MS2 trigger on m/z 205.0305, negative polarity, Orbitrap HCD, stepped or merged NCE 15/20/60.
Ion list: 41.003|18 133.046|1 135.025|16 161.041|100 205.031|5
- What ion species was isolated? [M-H]-
- Losses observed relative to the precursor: CO2 (carbon dioxide) to 161.041
- Which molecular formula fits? C11H7FO3
- Annotated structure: O=C(O)c1occc1-c1ccc(F)cc1
- Common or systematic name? 3-(4-fluorophenyl)furan-2-carboxylic acid
